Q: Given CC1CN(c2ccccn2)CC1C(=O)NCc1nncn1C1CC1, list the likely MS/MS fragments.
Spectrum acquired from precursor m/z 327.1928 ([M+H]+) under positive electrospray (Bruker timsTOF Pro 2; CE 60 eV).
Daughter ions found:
|| Peak m/z || RA || Annotation ||
|| 78.0346 || 44 || C5H4N+ ||
|| 107.0613 || 43 || C6H7N2+ ||
|| 119.0614 || 30 || C7H7N2+ ||
|| 121.0404 || 17 ||  ||
|| 130.0659 || 19 || C9H8N+ ||
|| 144.0816 || 37 || C10H10N+ ||
|| 145.0770 || 30 || C9H9N2+ ||
|| 146.0844 || 35 || C9H10N2+ ||
|| 156.0690 || 31 || C10H8N2+ ||
|| 161.1080 || 51 || C10H13N2+ ||
|| 171.0928 || 100 || C11H11N2+ ||
|| 189.1030 || 45 || C11H13N2O+ ||
